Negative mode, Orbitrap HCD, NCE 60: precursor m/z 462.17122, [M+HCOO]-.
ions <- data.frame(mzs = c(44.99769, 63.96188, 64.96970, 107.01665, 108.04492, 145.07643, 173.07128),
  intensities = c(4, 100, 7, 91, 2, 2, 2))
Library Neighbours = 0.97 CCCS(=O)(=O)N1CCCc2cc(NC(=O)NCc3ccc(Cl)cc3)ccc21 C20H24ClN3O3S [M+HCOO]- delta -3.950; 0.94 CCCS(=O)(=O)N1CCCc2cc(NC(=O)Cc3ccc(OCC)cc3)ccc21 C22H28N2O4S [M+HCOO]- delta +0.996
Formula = C21H27N3O4S
Fragments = 107.01665 C3H7O2S-; 64.96970 HO2S-; 63.96188 O2S-
Smiles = CCCS(=O)(=O)N1CCCc2cc(NC(=O)Nc3ccccc3OCC)ccc21
